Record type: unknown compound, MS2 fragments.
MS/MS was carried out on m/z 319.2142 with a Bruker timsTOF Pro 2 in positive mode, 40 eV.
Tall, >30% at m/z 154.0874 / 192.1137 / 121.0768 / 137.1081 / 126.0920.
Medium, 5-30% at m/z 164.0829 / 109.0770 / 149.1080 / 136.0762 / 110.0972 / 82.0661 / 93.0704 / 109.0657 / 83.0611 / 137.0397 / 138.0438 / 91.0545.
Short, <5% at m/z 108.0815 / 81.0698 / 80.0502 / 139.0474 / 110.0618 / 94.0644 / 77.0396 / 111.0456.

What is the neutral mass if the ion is [M+H]+? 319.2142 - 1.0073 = 318.2069 Da.
How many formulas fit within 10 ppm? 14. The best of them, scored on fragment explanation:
C10H26N10S +2.1 ppm, 66%
C17H26N4O2 +4.2 ppm, 98%
C10H23FN10O +9.1 ppm, 56%
No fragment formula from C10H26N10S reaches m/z 138.0438, yet C17H26N4O2 explains it as C6H6N2O2+.
Fragment-based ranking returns C17H26N4O2; error = +4.2 ppm, RDBE = 7.
So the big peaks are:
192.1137 C10H14N3O+, loss of C7H13NO
154.0874 C8H12NO2+, loss of C9H15N3
137.1081 C8H13N2+, loss of C9H14N2O2
126.0920 C7H12NO+, loss of C10H15N3O
121.0768 C7H9N2+, loss of C10H18N2O2
Fragment-to-structure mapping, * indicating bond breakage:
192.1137 *C(=O)NCc1c(C2CCC2)cnn1C
154.0874 *C(=O)N1CCC2CCC(O)C21
137.1081 *c1c(C2CCC2)cnn1C
126.0920 *N1CCC2CCC(O)C21
ID: Cn1ncc(C2CCC2)c1CNC(=O)N1CCC2CCC(O)C21  FORMULA: C17H26N4O2
